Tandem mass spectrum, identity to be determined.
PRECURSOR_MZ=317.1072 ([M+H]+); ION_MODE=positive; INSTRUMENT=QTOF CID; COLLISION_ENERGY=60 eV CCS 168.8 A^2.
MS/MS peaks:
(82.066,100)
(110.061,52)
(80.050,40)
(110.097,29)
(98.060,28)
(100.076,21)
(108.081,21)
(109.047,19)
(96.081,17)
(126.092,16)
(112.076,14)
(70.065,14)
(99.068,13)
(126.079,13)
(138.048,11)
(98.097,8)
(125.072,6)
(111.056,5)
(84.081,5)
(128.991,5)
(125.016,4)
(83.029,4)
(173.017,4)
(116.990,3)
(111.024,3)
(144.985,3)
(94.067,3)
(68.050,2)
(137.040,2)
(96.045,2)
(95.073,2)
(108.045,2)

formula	C14H18ClFN2O3
groups	amide, alcohol, tertiary amine, benzene ring, piperidine, aryl fluoride, aryl chloride
smiles	NC(=O)C1(O)CCCN(CCOc2ccc(F)cc2Cl)C1
name	1-[2-(2-chloro-4-fluorophenoxy)ethyl]-3-hydroxypiperidine-3-carboxamide
